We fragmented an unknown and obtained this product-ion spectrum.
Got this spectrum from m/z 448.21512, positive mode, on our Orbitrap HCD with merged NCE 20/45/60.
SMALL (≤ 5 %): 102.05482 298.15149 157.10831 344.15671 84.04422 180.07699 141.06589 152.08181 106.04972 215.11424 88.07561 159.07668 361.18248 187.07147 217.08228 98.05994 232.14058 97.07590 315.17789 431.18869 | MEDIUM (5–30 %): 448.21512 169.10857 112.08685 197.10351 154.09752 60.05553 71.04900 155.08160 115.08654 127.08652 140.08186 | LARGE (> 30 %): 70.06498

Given [M+H]+, one obtains M = 448.21512 - 1.0073 = 447.2078 Da.
Exam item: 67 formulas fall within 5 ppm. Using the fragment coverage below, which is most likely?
C16H29N7O8 +0.2 ppm, 100%
C22H27F2N5O3 -0.8 ppm, 98%
C19H34ClN5O3S +1.7 ppm, 99%
C17H33N7O3S2 -1.8 ppm, 99%
C18H34N5O4PS +2.1 ppm, 99%
The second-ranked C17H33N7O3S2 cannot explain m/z 187.07147, whereas C16H29N7O8 assigns it as C7H11N2O4+.
Scoring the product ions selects C16H29N7O8 (mass error +0.2 ppm, RDBE 6).
Main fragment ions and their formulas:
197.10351 C8H13N4O2+, loss of C8H17N3O6
169.10857 C7H13N4O+, loss of C9H17N3O7
154.09752 C7H12N3O+, loss of C9H18N4O7
112.08685 C5H10N3+, loss of C11H20N4O8
71.04900 C4H7O+, loss of C12H23N7O7
70.06498 C4H8N+, loss of C12H22N6O8
60.05553 CH6N3+, loss of C15H24N4O8
The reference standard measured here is Arg-gly-glu-ser, C16H29N7O8, NC(N)=NCCCC(N)C(=O)NCC(=O)NC(CCC(=O)O)C(=O)NC(CO)C(=O)O.
